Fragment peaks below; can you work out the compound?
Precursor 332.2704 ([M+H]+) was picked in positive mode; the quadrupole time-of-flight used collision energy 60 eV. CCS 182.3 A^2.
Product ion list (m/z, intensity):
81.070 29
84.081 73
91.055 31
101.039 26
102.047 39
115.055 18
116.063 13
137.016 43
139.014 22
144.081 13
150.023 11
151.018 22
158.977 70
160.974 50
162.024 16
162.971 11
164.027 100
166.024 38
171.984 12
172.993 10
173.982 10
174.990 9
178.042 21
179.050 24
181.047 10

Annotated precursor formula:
C20H34N3O+
Which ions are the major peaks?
91.055 C7H7+; 84.081 C5H10N+; 81.070 C6H9+
The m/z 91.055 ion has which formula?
C7H7+
Structurally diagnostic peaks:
91.055 = benzyl/tropylium; 84.081 = tetrahydropyridinium (piperidine type)
So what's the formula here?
C20H33N3O
What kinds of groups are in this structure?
secondary amine; urea; benzene ring; piperidine
Structure, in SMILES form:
N1C(C)(C)CC(NC(=O)NC(C)CCc2ccccc2)CC1(C)C
